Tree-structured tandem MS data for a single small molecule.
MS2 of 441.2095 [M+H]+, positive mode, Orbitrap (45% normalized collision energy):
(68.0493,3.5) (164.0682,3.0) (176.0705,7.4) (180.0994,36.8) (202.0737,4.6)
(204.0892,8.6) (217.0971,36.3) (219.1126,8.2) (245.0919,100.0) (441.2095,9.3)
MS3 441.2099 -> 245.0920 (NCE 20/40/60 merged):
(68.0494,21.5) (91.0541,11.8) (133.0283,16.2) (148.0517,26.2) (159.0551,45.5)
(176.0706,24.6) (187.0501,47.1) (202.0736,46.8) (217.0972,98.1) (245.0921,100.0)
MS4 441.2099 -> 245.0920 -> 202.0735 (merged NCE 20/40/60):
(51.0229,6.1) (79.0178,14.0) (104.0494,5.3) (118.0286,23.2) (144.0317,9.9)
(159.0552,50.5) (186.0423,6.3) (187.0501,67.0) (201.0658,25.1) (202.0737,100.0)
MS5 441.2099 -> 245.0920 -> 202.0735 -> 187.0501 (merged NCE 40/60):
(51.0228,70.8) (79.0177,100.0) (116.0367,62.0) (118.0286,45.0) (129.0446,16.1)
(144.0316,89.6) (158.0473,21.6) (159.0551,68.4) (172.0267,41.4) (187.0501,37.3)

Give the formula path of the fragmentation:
C21H28F3N4O3+ -(C8H15F3N2)-> C13H13N2O3+ -(C2H3O)-> C11H10N2O2+ -(CH3)-> C10H7N2O2+
Formula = C21H27F3N4O3
Smiles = C(=O)(NCC1CCN(CC(F)(F)F)CC1)c1cc(-c2cc(OC)ccc2OC)nn1C
